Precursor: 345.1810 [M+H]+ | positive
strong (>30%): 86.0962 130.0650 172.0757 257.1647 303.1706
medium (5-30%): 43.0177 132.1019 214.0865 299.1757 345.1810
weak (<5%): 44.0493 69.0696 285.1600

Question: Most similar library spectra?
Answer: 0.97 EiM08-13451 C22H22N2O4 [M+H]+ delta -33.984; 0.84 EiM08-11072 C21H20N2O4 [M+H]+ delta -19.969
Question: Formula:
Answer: C19H24N2O4
Question: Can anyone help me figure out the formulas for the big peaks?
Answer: 303.1706 C17H23N2O3+; 299.1757 C18H23N2O2+; 257.1647 C16H21N2O+; 214.0865 C13H12NO2+; 172.0757 C11H10NO+; 132.1019 C6H14NO2+; 130.0650 C9H8N+; 86.0962 C5H12N+
Question: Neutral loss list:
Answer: CH2O2 (formic acid (or H2O + CO)) to 299.1757
Question: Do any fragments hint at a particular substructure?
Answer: 130.0650 = indolylmethyl (quinolinium); 86.0962 = leucine/isoleucine immonium
Question: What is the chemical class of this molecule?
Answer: Organic acids and derivatives > Carboxylic acids and derivatives > Amino acids, peptides, and analogues
Question: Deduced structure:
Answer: C(Cn1cc(C(C)=O)c2ccccc21)C(=O)NC(CC(C)C)C(=O)O
Question: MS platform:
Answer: Orbitrap ID-X
Question: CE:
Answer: stepped or merged NCE 20/30/60
